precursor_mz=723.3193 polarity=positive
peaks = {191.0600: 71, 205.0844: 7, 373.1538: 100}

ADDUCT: [2M+Na]+
FORMULA: C18H23FN2O4
SMILES: CC(=O)Nc1ccc(F)c(NC(=O)CC2(CC(=O)O)CCCCC2)c1
INSTRUMENT: Bruker timsTOF Pro 2
COLLISION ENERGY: 60 eV
CCS: 254.1
